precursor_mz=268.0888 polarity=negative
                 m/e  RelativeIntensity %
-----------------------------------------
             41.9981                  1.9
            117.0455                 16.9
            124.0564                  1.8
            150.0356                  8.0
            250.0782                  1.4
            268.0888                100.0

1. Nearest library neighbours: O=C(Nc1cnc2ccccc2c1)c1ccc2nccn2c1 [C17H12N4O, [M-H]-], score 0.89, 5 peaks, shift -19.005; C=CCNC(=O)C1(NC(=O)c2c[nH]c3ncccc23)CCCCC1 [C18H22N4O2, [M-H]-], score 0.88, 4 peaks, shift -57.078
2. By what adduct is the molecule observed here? [M-H]-
3. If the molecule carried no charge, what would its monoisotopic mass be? 269.0964
4. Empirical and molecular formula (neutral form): C15H12FN3O
5. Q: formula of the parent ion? C15H11FN3O-
6. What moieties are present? amide; benzene ring; pyridine; imidazole; aryl fluoride
7. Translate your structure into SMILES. Cc1cc(F)ccc1NC(=O)c1ccc2nccn2c1
8. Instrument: Orbitrap ID-X
9. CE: NCE 20
